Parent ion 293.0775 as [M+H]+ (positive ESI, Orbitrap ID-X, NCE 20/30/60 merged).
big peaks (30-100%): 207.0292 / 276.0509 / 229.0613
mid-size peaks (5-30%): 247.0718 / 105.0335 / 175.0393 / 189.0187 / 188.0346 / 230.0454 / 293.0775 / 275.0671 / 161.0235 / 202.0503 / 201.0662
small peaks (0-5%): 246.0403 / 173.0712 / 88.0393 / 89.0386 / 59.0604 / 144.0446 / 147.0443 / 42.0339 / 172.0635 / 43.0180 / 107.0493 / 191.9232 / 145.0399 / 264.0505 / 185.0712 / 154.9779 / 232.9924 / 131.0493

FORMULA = C13H12N2O6
FRAGMENTS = 276.0509 C13H10NO6+; 247.0718 C12H11N2O4+; 229.0613 C12H9N2O3+; 189.0187 C10H5O4+; 175.0393 C10H7O3+
SMILES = NC(CNC(=O)c1cc2ccc(O)cc2oc1=O)C(=O)O
NAME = HADA
